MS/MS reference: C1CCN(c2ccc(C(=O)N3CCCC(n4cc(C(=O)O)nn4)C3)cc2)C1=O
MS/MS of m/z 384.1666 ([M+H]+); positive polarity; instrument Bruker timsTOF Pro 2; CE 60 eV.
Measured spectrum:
+++ > 30 % | 160.076, 188.071
++ 5–30 % | 104.050, 117.058, 120.045, 132.045
+ ≤ 5 % | 91.055, 92.050, 105.057, 115.055, 130.066, 131.073, 132.081
CCS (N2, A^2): 179.8
